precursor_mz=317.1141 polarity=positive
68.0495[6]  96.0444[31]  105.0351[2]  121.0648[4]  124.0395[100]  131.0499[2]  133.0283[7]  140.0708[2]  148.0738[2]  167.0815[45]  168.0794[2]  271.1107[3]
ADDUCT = [M+H]+
FORMULA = C16H16N2O5
FRAGMENTS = 167.0815 C8H11N2O2+; 133.0283 C8H5O2+; 124.0395 C6H6NO2+; 96.0444 C5H6NO+; 68.0495 C4H6N+
SMILES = Cc1noc(C(=O)N2CCOc3ccccc3C2C(=O)O)c1C
NAME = 4-(3,4-dimethyl-1,2-oxazole-5-carbonyl)-2,3,4,5-tetrahydro-1,4-benzoxazepine-5-carboxylic acid
INSTRUMENT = Bruker timsTOF Pro 2
COLLISION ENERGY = 40 eV
CCS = 169.3
